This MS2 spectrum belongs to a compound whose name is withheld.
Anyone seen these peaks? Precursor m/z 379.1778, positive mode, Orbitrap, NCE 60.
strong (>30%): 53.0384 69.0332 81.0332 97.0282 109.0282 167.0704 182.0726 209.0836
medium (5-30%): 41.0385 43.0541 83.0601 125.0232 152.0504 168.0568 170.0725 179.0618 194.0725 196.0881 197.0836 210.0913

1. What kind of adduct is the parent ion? [M+H]+
2. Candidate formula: C18H23FN4O4
3. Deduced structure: Fc1c(C)nc(N2CCN(C(=O)c3ccc(COC(C)C)o3)CC2)[nH]c1=O
